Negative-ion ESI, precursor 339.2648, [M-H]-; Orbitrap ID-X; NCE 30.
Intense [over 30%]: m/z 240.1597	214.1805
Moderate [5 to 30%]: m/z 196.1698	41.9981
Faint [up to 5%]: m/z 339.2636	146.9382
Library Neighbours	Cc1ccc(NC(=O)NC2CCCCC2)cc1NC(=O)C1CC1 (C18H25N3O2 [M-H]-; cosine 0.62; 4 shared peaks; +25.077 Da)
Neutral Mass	340.2726
Formula	C19H36N2O3
Diagnostic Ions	41.9981 = cyanate
Class	Fatty acids and conjugates
Smiles	O=C(O)CCCCCCCCCCCNC(=O)NC1CCCCC1
Name	CUDA
